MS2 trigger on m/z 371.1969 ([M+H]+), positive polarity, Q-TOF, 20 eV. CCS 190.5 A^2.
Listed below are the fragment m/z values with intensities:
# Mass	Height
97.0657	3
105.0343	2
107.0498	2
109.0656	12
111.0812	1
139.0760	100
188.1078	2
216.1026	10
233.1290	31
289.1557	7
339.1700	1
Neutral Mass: 370.1893
Precursor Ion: C21H27N2O4+
Fragments: 289.1557 C16H21N2O3+, 233.1290 C13H17N2O2+, 216.1026 C13H14NO2+, 139.0760 C8H11O2+, 109.0656 C7H9O+
Diagnostic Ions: 105.0343 = benzoyl
Formula: C21H26N2O4
Rdbe: 10
Groups: amide; methoxy; benzene ring; piperidine; furan
Smiles: COCC(NC(=O)C1CCN(C(=O)c2ccccc2)CC1)c1ccc(C)o1
